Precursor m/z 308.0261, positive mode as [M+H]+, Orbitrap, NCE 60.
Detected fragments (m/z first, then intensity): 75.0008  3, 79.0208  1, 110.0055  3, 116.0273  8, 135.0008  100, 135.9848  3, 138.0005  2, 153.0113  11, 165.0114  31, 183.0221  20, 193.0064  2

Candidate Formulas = C9H13Cl2F2NO4 (-0.5 ppm), C7H5F3N7O2P (-2.0 ppm), C7H14FNO7S2 (-2.4 ppm), C11H9N5O2S2 (-3.1 ppm); 39 CHNOPSFCl formulas within 5 ppm
Formula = C11H9N5O2S2
Fragments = 165.0114 C7H5N2OS+; 153.0113 C6H5N2OS+; 135.9848 C6H2NOS+; 135.0008 C6H3N2S+; 116.0273 C3H6N3S+
Rdbe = 10
Smiles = Cc1nnc(NC(=O)Cn2cnc3sccc3c2=O)s1
